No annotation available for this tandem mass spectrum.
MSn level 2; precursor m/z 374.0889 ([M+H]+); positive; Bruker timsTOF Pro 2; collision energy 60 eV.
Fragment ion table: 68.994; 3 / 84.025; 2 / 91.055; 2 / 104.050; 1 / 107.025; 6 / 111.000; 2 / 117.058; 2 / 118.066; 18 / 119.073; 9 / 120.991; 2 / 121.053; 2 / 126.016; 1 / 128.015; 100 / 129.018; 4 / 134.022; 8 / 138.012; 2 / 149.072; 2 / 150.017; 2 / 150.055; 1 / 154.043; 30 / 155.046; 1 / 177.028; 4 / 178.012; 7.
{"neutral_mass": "373.0805", "precursor_ion": "C16H16ClF3N3O2+", "fragments": "178.012 C6H3F3NO2+, 134.022 C5H3F3N+, 119.073 C8H9N+", "formula": "C16H15ClF3N3O2", "rdbe": "9", "groups": "amide; aniline nitrogen; benzene ring; piperazine; trifluoromethyl; aryl chloride", "smiles": "Cc1noc(C(F)(F)F)c1C(=O)N1CCN(c2cccc(Cl)c2)CC1", "name": "1-(3-chlorophenyl)-4-[3-methyl-5-(trifluoromethyl)-1,2-oxazole-4-carbonyl]piperazine"}
